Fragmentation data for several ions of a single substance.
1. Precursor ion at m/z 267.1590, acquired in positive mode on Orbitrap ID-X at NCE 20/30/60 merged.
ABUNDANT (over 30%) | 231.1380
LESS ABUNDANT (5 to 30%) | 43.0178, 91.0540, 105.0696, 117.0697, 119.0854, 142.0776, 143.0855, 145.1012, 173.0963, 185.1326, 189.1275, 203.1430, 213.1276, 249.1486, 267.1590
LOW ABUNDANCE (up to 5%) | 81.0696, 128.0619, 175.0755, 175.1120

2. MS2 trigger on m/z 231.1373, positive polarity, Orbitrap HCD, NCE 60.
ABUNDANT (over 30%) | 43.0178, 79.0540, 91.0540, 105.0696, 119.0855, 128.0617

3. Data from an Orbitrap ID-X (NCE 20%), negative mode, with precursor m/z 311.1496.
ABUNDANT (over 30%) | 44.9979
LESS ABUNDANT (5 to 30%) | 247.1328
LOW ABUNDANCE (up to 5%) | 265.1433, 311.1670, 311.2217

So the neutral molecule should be 266.1517 from 267.1590 as [M+H]+, 266.1512 from 231.1373 as [M+H-2H2O]+, 266.1514 from 311.1496 as [M+HCOO]-.
Elemental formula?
C15H22O4
Give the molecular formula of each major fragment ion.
from the [M+H-2H2O]+ precursor, 128.0617 C10H8+; 119.0855 C9H11+; 105.0696 C8H9+; 91.0540 C7H7+; 79.0540 C6H7+
Compound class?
Lipids and lipid-like molecules > Prenol lipids > Terpene lactones
Tentative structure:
C1CC(C)(O)C2CC3=C(C)C(=O)OC3CC(C)(O)C12
What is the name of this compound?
Zedoalactone c
